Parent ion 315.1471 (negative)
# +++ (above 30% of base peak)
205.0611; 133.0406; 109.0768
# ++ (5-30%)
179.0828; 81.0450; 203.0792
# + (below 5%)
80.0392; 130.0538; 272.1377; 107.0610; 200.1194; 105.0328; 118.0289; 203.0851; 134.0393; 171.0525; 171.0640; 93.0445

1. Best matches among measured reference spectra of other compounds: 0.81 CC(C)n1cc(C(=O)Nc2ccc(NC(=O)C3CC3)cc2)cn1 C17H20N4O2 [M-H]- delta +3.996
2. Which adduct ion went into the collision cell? [M-H]-
3. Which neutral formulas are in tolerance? C13H21FN4O4 (-1.0 ppm), C16H20N4O3 (+2.6 ppm), C11H21ClN8O (+5.4 ppm), C15H24O7 (+6.9 ppm); 35 CHNOPSFCl formulas within 10 ppm
4. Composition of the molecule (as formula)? C16H20N4O3
5. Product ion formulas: 205.0611 C10H9N2O3-; 133.0406 C7H5N2O-; 109.0768 C6H9N2-
6. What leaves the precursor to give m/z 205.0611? C6H10N2
7. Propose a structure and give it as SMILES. CCCc1cc(C(=O)Nc2ccc(NC(=O)COC)cc2)[nH]n1
8. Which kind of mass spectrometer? Bruker timsTOF Pro 2
9. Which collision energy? 40 eV
10. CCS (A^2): 189.3
